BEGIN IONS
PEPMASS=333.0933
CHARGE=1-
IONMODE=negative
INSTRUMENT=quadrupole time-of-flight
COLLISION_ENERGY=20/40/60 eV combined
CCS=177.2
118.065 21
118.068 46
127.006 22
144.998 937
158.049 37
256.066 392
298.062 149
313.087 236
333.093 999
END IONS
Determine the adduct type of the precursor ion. [M-H]-. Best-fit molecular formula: C16H16ClFN4O. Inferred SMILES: n1ccc(C2C(CNc3ncc(Cl)cc3F)CC(=O)N2C)cc1.
